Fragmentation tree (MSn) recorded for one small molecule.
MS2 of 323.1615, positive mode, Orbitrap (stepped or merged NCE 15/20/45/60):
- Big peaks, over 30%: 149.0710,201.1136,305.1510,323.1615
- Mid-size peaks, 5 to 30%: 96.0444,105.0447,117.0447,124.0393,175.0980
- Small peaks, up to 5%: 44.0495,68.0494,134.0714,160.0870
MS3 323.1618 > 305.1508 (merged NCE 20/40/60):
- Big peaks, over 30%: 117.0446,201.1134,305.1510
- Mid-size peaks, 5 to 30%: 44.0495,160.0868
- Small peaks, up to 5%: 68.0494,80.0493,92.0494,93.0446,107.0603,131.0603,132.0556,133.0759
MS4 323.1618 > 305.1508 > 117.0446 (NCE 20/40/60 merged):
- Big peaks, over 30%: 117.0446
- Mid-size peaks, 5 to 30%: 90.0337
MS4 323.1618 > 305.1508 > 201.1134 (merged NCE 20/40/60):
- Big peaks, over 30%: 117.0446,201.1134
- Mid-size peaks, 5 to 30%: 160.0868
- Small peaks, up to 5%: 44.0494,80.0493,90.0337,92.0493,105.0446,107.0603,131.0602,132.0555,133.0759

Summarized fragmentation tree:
C17H19N6O+ -(H2O)-> C17H17N6+ -(C10H12N4)-> C7H5N2+
C17H19N6O+ -(H2O)-> C17H17N6+ -(C6H4N2)-> C11H13N4+
Precursor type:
[M+H]+
State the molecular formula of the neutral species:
C17H18N6O
Canonical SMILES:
Cc1nc(NCCNC(=O)c2ccccn2)cc(-n2cccc2)n1
